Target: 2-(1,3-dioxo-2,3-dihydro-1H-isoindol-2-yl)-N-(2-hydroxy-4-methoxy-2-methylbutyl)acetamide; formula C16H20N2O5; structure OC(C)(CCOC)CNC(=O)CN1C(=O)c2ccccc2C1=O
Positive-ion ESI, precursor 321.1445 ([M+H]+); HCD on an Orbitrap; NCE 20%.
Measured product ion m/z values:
LARGE (30-100%): 84.081 [C5H10N+], 271.108 [C15H15N2O3+], 160.039 [C9H6NO2+], 303.134 [C16H19N2O4+]
MEDIUM (5-30%): 188.034 [C10H6NO3+], 116.107 [C6H14NO+]
SMALL (0-5%): 253.097 [C15H13N2O2+], 67.054 [C5H7+]
